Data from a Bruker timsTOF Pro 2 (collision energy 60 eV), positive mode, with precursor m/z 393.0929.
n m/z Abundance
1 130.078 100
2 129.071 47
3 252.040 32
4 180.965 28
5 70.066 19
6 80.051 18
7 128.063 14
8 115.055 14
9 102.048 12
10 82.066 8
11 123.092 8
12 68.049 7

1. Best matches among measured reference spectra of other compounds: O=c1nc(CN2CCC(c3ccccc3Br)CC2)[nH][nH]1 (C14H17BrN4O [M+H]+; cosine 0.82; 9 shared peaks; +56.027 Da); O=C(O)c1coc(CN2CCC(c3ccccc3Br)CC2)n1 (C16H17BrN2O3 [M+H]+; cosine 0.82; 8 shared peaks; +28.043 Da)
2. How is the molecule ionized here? [M+H]+
3. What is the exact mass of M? 392.0848
4. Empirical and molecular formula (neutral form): C17H21BrN4O2
5. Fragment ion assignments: 252.040 C12H15BrN+, 130.078 C10H10+, 129.071 C10H9+
6. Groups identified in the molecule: carboxylic acid, tertiary amine, benzene ring, piperidine, aryl bromide
7. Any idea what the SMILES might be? O=C(O)Cn1cc(CCN2CCC(c3cccc(Br)c3)CC2)nn1
